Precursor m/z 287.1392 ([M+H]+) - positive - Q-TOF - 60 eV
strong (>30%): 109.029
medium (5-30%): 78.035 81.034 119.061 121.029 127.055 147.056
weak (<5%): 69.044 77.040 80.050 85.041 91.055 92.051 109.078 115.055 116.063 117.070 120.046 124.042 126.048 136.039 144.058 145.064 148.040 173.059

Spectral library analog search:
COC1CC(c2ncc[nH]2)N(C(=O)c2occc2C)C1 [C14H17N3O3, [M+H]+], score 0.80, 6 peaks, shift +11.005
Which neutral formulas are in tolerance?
C16H18N2O3 (+0.6 ppm), C9H24ClN4O2P (-2.2 ppm), C14H23O4P (-5.1 ppm), C15H23ClO3 (-5.8 ppm); 31 CHNOPSFCl formulas within 10 ppm
Assigned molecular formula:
C16H18N2O3
Fragmentation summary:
147.056 C8H7N2O+; 127.055 C10H7+; 121.029 C7H5O2+; 119.061 C7H7N2+; 109.029 C6H5O2+
Proposed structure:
NC1CCN(C(=O)c2occc2COc2ccccc2)C1
